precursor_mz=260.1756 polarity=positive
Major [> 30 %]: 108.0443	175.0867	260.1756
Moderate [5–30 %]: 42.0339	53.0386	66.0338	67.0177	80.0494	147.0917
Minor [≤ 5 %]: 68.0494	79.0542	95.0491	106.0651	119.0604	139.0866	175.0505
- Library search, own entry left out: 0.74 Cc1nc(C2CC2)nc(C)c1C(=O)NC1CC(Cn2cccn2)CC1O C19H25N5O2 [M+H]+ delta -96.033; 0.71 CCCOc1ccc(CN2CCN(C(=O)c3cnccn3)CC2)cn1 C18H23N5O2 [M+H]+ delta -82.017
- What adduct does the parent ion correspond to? [M+H]+
- Formulas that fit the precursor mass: C15H21N3O (-0.5 ppm), C10H21F4N3 (+4.5 ppm), C12H22FN3O2 (-4.9 ppm)
- What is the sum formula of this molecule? C15H21N3O
- Identify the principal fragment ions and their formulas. 175.0867 C10H11N2O+; 147.0917 C9H11N2+; 80.0494 C5H6N+; 68.0494 C4H6N+; 67.0177 C4H3O+; 66.0338 C4H4N+; 53.0386 C4H5+; 42.0339 C2H4N+
- Which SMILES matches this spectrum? Cc1nc(C2CC2)nc(C)c1C(=O)NCC1CCC1
- Instrument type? Orbitrap ID-X, MSn scans merged into one pseudo-MS2
- Which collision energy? stepped or merged NCE 20/40/45/60
